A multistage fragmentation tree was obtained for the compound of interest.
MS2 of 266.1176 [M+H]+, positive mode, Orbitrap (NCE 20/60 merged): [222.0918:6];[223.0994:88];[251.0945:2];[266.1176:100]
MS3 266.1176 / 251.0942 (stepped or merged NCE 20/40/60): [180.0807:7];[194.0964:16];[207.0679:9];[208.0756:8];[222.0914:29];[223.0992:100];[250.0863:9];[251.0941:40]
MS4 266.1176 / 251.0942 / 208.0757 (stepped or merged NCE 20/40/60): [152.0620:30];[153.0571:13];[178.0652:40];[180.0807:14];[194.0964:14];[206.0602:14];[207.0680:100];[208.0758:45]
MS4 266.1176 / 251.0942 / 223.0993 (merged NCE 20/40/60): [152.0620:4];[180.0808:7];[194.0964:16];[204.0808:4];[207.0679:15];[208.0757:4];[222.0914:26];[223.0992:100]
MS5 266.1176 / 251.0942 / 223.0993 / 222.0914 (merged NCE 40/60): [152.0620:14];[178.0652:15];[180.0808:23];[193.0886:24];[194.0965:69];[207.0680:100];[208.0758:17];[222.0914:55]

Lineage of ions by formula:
C17H16NO2+, minus CH3 gives C16H13NO2+, minus C2H3O gives C14H10NO+
C17H16NO2+, minus CH3 gives C16H13NO2+, minus CO gives C15H13NO+, minus H gives C15H12NO+
Q: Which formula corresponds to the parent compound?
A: C17H15NO2
Q: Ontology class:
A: Quinolines and derivatives / Phenylquinolines
Q: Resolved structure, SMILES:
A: COc1ccc2c(-c3ccc(O)c(C)c3)ccnc2c1
